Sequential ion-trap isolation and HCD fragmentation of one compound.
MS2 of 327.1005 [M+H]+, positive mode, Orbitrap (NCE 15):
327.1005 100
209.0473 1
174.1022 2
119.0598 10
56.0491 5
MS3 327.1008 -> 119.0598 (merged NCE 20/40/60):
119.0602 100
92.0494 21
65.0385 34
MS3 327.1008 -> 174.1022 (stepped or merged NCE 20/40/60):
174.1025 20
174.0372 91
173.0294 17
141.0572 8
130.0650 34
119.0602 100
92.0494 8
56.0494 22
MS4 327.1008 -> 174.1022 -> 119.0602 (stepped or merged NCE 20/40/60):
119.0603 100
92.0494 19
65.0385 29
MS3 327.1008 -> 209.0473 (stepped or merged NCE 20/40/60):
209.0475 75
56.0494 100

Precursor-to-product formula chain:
C17H16ClN4O+ -(C10H9ClN2O)-> C7H7N2+
C17H16ClN4O+ -(C7H4ClNO)-> C10H12N3+ -(C3H5N)-> C7H7N2+
C17H16ClN4O+ -(C7H6N2)-> C10H10ClN2O+
formula: C17H15ClN4O
smiles: O=C(Nc1cccc(Cl)c1)N1CC(n2cnc3ccccc32)C1
